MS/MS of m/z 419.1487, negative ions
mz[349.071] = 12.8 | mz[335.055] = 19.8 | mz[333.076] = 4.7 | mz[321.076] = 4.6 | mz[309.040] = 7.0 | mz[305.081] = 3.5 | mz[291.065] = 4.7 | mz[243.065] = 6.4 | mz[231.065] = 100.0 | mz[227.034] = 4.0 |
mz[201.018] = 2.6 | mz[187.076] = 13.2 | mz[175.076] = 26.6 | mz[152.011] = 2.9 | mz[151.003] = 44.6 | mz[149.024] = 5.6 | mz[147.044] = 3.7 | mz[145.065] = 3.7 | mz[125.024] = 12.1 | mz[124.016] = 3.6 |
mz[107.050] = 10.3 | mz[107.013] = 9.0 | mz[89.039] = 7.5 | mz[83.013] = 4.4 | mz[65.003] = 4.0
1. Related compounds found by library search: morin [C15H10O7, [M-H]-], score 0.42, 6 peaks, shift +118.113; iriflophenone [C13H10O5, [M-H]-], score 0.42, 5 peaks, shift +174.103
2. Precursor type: [M-H]-
3. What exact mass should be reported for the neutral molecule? 420.1573
4. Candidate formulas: C14H26ClN8O3P (+1.4 ppm), C17H25F5O6 (-2.7 ppm), C25H24O6 (-3.1 ppm); 90 CHNOPSFCl formulas within 5 ppm
5. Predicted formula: C25H24O6
6. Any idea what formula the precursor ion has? C25H23O6-
7. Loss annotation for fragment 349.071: C5H10
8. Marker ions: 151.003 = flavonoid A-ring RDA ion (1,3A-)
9. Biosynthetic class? Shikimates and Phenylpropanoids > Flavonoids
10. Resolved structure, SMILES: CC(C)=CCc1c(-c2ccc(O)c3c2OC(C)(C)C=C3)oc2cc(O)cc(O)c2c1=O
11. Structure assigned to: Kuwanon A
12. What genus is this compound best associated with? Morus
13. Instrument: Orbitrap ID-X
14. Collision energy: 60% (normalized)
